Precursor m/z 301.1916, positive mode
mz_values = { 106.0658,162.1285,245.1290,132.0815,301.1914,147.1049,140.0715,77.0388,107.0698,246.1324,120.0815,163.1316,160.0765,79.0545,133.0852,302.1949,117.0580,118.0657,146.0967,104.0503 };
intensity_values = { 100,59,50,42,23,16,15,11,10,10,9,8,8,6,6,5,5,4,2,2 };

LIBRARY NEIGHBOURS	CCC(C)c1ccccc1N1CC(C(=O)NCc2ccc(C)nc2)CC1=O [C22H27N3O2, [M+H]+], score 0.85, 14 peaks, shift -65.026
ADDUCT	[M+H]+
NEUTRAL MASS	300.1838
CANDIDATE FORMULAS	C13H27F3N2S (-1.3 ppm), C18H24N2O2 (+1.8 ppm), C16H29O3P (-3.7 ppm), C8H25FN8OS (-4.3 ppm), C15H28N2O2S (-9.4 ppm); 17 CHNOPSFCl formulas within 10 ppm
FORMULA	C18H24N2O2
FRAGMENTS	245.1290 C14H17N2O2+, 162.1285 C11H16N+, 147.1049 C10H13N+, 140.0715 C7H10NO2+, 132.0815 C9H10N+, 120.0815 C8H10N+, 106.0658 C7H8N+, 77.0388 C6H5+
DIAGNOSTIC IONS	77.0388 = phenyl
SMILES	C(C)C(C)c1ccccc1N1CC(C(=O)NC2CC2)CC1=O
INSTRUMENT	Bruker timsTOF Pro 2
COLLISION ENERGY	stepped 20/40/60 eV
CCS	172.7
